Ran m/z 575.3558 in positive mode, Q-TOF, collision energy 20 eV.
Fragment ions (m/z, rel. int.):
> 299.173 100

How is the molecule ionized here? [2M+Na]+
Neutral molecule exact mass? 276.1838
Predicted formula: C16H24N2O2
What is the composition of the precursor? C32H48N4NaO4+
